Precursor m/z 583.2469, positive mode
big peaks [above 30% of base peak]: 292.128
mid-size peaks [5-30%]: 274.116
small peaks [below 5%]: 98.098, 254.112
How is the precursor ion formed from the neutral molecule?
[2M+H]+
What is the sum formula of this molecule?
C12H16F3N3O2
Count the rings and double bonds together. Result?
5
Structure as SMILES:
Cc1[nH]nc(C(F)(F)F)c1C(=O)N1CCCC(C)(O)C1
What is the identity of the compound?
3-methyl-1-[5-methyl-3-(trifluoromethyl)-1H-pyrazole-4-carbonyl]piperidin-3-ol
Instrument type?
Bruker timsTOF Pro 2
Collision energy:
20 eV
Collision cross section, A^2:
219.2
